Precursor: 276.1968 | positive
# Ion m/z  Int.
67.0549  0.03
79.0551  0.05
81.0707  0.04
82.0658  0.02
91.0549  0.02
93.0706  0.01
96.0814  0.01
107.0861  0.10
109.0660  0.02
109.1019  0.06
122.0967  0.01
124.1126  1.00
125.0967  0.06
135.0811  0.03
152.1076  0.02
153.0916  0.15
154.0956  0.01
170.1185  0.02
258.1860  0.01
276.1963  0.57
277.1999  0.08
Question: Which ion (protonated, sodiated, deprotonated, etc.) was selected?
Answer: [M+H-H2O]+
Question: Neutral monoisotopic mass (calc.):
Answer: 293.1991
Question: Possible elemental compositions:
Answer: C14H28FNO4 (-0.5 ppm), C10H27N7OS (+1.1 ppm), C17H27NO3 (+3.4 ppm), C15H29F2NS (+4.1 ppm), C10H24FN7O2 (+8.7 ppm); 10 CHNOPSFCl formulas within 10 ppm
Question: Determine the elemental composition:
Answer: C17H27NO3
Question: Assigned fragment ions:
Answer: 153.0916 C9H13O2+, 124.1126 C8H14N+, 107.0861 C8H11+
Question: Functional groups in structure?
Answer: amide; alcohol
Question: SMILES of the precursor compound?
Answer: O=C(NCC(O)(C1CC1)C1CC1)C1CCOC2(CCC2)C1
Question: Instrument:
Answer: Bruker timsTOF Pro 2
Question: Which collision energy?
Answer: 20 eV
Question: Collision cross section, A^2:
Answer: 167.0
